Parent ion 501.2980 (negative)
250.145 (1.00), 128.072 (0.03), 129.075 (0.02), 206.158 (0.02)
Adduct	[2M-H]-
Neutral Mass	251.1521
Formula	C14H21NO3
Fragments	250.145 C14H20NO3-
Smiles	O=C(O)C1CCCN(C(=O)C=C2CCCCC2)C1
Instrument	Bruker timsTOF Pro 2
Collision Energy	20 eV
Ccs	225.5
